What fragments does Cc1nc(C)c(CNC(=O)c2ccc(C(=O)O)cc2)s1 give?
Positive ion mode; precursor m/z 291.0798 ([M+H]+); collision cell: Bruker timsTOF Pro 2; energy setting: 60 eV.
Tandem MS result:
x=149.035 y=8 / x=149.024 y=65 "C8H5O3+" / x=148.040 y=3 "C8H6NO2+" / x=128.033 y=2 / x=126.037 y=53 "C6H8NS+"
x=121.029 y=100 "C7H5O2+" / x=114.038 y=41 "C5H8NS+" / x=103.018 y=18 "C7H3O+" / x=93.034 y=27 "C6H5O+" / x=85.011 y=43
x=77.039 y=2 "C6H5+" / x=75.023 y=16 "C6H3+" / x=73.011 y=17 / x=70.995 y=4 / x=65.039 y=41
